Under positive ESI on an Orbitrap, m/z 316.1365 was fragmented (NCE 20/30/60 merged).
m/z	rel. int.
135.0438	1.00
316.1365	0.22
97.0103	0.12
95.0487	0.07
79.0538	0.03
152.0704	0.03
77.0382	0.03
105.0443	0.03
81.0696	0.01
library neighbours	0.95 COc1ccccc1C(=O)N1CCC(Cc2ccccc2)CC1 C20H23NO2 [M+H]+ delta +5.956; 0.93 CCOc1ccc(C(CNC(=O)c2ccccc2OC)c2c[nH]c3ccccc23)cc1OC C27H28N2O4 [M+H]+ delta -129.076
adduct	[M+H]+
formula	C18H21NO2S
diagnostic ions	135.0438 = methylenedioxybenzyl or methoxybenzoyl, 77.0382 = phenyl
smiles	c1cccc(C(=O)NCC2(c3ccsc3)CCCC2)c1OC
